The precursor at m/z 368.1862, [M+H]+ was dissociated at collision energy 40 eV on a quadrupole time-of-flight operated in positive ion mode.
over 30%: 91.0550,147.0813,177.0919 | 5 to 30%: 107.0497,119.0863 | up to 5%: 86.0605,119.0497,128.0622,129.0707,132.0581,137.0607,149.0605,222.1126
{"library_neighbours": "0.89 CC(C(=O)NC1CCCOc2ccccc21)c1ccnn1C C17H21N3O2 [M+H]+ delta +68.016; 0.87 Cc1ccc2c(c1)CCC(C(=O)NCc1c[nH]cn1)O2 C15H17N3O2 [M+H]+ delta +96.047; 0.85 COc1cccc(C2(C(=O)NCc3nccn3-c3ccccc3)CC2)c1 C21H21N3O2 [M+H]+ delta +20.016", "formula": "C22H25NO4", "diagnostic_ions": "91.0550 = benzyl/tropylium", "smiles": "CC(C)(C(=O)NC1CCCOc2ccccc21)c1ccc2c(c1)OCCO2"}
